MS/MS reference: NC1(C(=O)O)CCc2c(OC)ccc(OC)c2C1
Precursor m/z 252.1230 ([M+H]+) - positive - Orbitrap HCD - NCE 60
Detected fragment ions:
91.054;4 <C7H7+> / 115.054;5 <C9H7+> / 121.065;4 <C8H9O+> / 128.062;8 <C10H8+> / 129.070;9 <C10H9+> /
131.049;9 <C9H7O+> / 143.049;8 <C10H7O+> / 144.057;17 <C10H8O+> / 145.065;12 <C10H9O+> / 146.072;6 <C10H10O+> /
158.072;44 <C11H10O+> / 159.044;38 <C10H7O2+> / 159.080;15 <C11H11O+> / 160.075;7 <C10H10NO+> / 161.060;5 <C10H9O2+> /
174.068;100 <C11H10O2+> / 175.075;6 <C11H11O2+> / 175.099;11 <C11H13NO+> / 189.091;51 <C12H13O2+>
